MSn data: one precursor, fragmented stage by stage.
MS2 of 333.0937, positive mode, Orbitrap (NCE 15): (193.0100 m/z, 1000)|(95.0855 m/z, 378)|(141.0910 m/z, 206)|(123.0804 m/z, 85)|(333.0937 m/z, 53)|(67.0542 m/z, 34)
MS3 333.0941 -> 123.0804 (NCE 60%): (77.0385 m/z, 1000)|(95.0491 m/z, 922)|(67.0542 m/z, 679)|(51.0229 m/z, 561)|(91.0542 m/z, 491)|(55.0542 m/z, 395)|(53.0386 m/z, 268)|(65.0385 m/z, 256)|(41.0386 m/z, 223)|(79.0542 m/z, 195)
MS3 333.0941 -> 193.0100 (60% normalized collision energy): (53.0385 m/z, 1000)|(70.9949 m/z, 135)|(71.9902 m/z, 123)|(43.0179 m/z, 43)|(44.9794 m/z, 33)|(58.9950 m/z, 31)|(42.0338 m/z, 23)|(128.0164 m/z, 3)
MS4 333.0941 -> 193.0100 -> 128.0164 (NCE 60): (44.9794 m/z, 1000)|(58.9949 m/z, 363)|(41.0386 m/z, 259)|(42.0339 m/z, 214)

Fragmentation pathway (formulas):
C13H21N2O4S2+ -(C5H10N2O3S2)-> C8H11O+
C13H21N2O4S2+ -(C8H12O2)-> C5H9N2O2S2+ -(H3NOS)-> C5H6NOS+
Question: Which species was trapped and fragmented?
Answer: [M+H]+
Question: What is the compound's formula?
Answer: C13H20N2O4S2
Question: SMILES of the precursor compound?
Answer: Cc1nc(S(=O)(=O)NC(=O)CCC2CCOCC2)sc1C
